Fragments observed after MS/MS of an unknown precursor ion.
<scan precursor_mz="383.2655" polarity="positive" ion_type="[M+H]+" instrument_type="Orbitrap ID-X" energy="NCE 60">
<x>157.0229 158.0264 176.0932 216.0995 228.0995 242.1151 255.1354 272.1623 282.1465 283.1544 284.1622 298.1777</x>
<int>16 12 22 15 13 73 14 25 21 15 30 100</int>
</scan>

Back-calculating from [M+H]+, 383.2655 - 1.0073 yields a neutral mass of 382.2582 Da.
Q: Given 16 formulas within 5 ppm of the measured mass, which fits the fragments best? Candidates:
C16H35FN4O5 -2.4 ppm, 82%
C20H30N8 -2.9 ppm, 92%
C22H33F3N2 -3.6 ppm, 86%
C17H39N2O5P -3.8 ppm, 82%
Annotation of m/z 176.0932 as C8H10N5+ requires C20H30N8; C22H33F3N2 cannot supply it.
Consensus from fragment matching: C20H30N8 (-2.9 ppm error, RDBE 10).
Taking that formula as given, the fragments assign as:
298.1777 C15H20N7+, loss of C5H11N
284.1622 C14H18N7+, loss of C6H13N
283.1544 C14H17N7+, loss of C6H14N
282.1465 C14H16N7+, loss of C6H15N
272.1623 C13H18N7+, loss of C7H13N
242.1151 C11H12N7+, loss of C9H19N
176.0932 C8H10N5+, loss of C12H21N3
The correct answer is spastazoline, C20H30N8, SMILES CC(C)C1CN(c2nc(Nc3cc(C(C)(C)C)[nH]n3)c3cc[nH]c3n2)CCN1.
